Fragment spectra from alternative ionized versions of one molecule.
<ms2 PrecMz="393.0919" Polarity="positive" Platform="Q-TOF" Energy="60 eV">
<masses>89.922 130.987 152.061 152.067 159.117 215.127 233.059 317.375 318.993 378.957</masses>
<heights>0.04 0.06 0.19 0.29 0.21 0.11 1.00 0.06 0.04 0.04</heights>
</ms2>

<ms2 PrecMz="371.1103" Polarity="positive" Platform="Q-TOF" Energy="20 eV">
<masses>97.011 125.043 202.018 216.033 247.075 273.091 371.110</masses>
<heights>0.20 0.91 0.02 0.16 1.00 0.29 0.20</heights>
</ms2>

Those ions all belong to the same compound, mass 370.1027 from 393.0919 as [M+Na]+; 370.1030 from 371.1103 as [M+H]+.
1. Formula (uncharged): C16H22N2O4S2
2. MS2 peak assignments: from the [M+H]+ precursor, 273.091 C11H17N2O4S+, 247.075 C9H15N2O4S+, 216.033 C8H10NO4S+, 125.043 C7H9S+, 97.011 C5H5S+
3. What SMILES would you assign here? C(C)(Cc1ccsc1)N(C)C(=O)c1cc(S(=O)(=O)N(C)C)c(C)o1
